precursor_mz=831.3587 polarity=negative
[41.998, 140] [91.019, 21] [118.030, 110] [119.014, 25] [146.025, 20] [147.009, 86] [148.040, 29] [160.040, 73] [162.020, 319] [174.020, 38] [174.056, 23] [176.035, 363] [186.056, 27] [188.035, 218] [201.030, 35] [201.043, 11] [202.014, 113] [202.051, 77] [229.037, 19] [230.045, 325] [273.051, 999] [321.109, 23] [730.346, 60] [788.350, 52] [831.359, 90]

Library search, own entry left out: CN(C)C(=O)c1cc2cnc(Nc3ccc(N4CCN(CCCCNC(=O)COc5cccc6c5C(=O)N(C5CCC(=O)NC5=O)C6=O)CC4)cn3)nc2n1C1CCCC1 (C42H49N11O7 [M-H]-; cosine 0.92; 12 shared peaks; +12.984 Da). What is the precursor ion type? [M-H]-. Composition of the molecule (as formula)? C43H48N10O8. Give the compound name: BSJ-03-204. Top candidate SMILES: C(CCN1CCN(c2ccc(Nc3ncc4c(C)c(C(C)=O)c(=O)n(C5CCCC5)c4n3)nc2)CC1)CNC(=O)COc1cccc2c1C(=O)N(C1CCC(=O)NC1=O)C2=O. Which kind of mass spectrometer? Orbitrap ID-X, MSn scans merged into one pseudo-MS2. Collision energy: NCE 20/30/40/60 merged.
